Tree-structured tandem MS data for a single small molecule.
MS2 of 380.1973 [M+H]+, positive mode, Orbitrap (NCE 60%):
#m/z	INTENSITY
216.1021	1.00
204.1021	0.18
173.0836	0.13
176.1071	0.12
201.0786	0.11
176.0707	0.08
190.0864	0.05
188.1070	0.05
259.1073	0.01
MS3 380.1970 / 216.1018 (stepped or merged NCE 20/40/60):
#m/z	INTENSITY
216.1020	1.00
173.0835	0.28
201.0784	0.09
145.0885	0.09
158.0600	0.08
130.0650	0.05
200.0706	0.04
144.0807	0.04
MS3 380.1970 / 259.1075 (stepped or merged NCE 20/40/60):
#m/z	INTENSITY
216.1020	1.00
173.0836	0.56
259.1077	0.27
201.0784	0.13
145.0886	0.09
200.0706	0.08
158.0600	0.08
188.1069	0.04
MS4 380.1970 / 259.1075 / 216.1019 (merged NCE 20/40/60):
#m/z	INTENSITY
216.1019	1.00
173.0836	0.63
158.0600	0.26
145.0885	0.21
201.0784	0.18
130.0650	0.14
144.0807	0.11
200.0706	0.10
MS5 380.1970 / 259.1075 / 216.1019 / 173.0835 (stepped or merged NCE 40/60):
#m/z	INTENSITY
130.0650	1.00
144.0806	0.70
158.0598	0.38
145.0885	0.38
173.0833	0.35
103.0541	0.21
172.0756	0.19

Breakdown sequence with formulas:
C22H26N3O3+, minus C9H12N2O gives C13H14NO2+
C22H26N3O3+, minus C8H11N gives C14H15N2O3+, minus CHNO gives C13H14NO2+, minus C2H3O gives C11H11NO+
formula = C22H25N3O3
smiles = COc1ccc2c(c1)C1(CCN(C(=O)NCCc3ccccc3)C1)C(=O)N2C
name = 5-METHOXY-1-METHYL-2-OXO-N-(2-PHENYLETHYL)-1,2-DIHYDROSPIRO[INDOLE-3,3'-PYRROLIDINE]-1'-CARBOXAMIDE
